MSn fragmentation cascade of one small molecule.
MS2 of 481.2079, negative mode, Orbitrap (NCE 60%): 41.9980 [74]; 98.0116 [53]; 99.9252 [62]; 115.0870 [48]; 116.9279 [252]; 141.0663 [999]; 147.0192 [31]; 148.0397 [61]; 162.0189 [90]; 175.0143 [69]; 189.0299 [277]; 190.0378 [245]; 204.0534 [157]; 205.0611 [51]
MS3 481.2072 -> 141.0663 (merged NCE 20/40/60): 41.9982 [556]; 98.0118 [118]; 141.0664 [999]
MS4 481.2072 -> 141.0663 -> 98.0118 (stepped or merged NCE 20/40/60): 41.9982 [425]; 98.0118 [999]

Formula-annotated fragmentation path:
C25H29N4O6- -(C19H20N2O4)-> C6H9N2O2- -(C3H7)-> C3H2N2O2-
adduct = [M-H]-
formula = C25H30N4O6
smiles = COc1cc2ncn(CC(=O)NC(C(=O)NCCc3ccc(O)cc3)C(C)C)c(=O)c2cc1OC
